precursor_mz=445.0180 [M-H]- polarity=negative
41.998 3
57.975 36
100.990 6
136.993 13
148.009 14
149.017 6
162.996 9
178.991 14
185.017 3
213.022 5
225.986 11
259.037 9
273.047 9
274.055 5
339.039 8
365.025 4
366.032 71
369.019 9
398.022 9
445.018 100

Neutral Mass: 446.0274
Formula: C19H15ClN4O3S2
Precursor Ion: C19H14ClN4O3S2-
Fragments: 366.032 C18H11ClN4OS-; 365.025 C18H10ClN4OS-; 100.990 C3H2ClN2-
Diagnostic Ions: 41.998 = cyanate
Smiles: c12cc(S(C)(=O)=O)ccc1nc(NC(=O)c1cccc(Cn3cc(Cl)cn3)c1)s2
Instrument: Orbitrap ID-X
Collision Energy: NCE 20/45/60 merged
